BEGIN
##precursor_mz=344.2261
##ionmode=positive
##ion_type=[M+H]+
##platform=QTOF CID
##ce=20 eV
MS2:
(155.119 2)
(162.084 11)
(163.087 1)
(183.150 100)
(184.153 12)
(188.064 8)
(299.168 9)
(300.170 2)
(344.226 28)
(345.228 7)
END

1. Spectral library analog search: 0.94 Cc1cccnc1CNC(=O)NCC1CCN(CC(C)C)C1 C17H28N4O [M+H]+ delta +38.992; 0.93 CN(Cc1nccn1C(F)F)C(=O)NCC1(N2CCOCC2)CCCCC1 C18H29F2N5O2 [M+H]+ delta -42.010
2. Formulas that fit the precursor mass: C16H27F2N5O (+1.3 ppm), C10H29N7O6 (+2.6 ppm), C16H32F3NOS (+9.2 ppm); 17 CHNOPSFCl formulas within 10 ppm
3. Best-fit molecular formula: C16H27F2N5O
4. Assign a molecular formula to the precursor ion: C16H28F2N5O+
5. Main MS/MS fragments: 299.168 C14H21F2N4O+, 188.064 C7H8F2N3O+, 183.150 C10H19N2O+, 162.084 C6H10F2N3+
6. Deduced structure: CN(C)C1(CNC(=O)NCCc2nccn2C(F)F)CCCCC1
